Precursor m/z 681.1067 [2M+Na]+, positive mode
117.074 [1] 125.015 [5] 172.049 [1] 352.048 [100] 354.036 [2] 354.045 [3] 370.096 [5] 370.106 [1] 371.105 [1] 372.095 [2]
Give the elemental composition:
C14H11N5O3S
Precursor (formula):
C28H22N10NaO6S2+
Please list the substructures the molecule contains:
thioether; furan
Please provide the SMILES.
c1coc(Cn2cnnc2SCc2noc(-c3ccoc3)n2)c1
Which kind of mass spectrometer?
Bruker timsTOF Pro 2
Which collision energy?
stepped 20/40/60 eV
CCS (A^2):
245.0
